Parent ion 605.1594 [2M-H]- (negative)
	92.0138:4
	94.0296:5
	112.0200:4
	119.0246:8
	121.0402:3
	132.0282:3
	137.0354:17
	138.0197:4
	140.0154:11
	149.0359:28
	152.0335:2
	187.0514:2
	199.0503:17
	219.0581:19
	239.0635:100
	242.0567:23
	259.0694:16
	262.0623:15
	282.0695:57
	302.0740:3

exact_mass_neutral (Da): 303.0831
Composition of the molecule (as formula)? C12H12F3N3O3
Label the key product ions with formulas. 282.0695 C12H10F2N3O3-, 239.0635 C11H9F2N2O2-, 219.0581 C11H8FN2O2-, 149.0359 C7H5N2O2-, 137.0354 C6H5N2O2-, 119.0246 C6H3N2O-, 112.0200 C5H3FNO-, 94.0296 C5H4NO-
Calculate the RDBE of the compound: 7
What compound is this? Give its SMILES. NC(=O)C1CN(C(=O)c2ccc(O)nc2)CC1C(F)(F)F
MS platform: Bruker timsTOF Pro 2
Collision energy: 60 eV
CCS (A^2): 229.2
